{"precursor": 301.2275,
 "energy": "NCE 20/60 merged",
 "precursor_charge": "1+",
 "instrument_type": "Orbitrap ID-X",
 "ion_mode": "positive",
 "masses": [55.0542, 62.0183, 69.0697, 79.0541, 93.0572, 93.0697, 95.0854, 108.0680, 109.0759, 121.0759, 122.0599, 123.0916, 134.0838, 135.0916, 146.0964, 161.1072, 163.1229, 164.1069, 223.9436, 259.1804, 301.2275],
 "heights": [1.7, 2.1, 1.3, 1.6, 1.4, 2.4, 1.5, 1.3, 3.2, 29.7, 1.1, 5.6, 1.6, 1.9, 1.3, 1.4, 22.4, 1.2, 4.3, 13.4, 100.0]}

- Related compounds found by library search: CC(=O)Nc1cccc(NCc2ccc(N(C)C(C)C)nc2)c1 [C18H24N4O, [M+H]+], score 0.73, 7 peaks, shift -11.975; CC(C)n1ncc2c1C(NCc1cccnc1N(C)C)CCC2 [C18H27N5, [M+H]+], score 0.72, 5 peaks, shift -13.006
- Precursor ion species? [M+H]+
- Candidate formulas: C19H28N2O (+0.2 ppm), C9H26F2N8O (+1.5 ppm), C16H29FN2O2 (-3.6 ppm), C14H28F4N2 (+4.5 ppm)
- Identify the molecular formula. C19H28N2O
- Double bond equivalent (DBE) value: 7
- Resolved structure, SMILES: O=C(CCC1CCCCC1)Nc1cccc(N2CCCC2)c1
